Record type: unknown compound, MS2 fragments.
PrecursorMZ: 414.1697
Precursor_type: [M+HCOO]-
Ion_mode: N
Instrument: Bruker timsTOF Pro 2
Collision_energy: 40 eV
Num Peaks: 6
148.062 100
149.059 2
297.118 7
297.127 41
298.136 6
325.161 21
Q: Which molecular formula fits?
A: C18H20FN7O
Q: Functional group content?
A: amide; tertiary amine; benzene ring; piperazine; pyrazole; pyrimidine; aryl fluoride
Q: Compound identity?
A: 2-(4-fluorophenyl)-2-(4-{1-methyl-1H-pyrazolo[3,4-d]pyrimidin-4-yl}piperazin-1-yl)acetamide
Q: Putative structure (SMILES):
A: Cn1ncc2c(N3CCN(C(C(N)=O)c4ccc(F)cc4)CC3)ncnc21
